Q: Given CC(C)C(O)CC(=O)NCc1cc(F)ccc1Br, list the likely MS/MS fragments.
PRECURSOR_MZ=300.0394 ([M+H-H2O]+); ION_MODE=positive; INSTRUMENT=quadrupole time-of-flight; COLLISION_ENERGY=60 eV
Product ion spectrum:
[89.039, 7.9] C7H5+;[107.031, 43.4] C7H4F+;[108.038, 100.0] C7H5F+;[186.956, 43.6] C7H5BrF+
CCS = 156.7
